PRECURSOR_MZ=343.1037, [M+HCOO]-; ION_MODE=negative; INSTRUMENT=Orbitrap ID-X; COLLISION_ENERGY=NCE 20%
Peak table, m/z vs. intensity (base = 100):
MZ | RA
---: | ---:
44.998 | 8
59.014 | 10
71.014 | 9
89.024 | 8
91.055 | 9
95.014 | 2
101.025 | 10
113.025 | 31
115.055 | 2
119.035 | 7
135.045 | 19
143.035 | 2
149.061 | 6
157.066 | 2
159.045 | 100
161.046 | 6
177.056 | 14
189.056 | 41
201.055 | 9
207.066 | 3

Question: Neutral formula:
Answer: C14H18O7
Question: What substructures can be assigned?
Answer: ester, alcohol, benzene ring
Question: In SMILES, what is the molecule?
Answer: O=C(Cc1ccccc1)OC1C(O)OC(CO)C(O)C1O
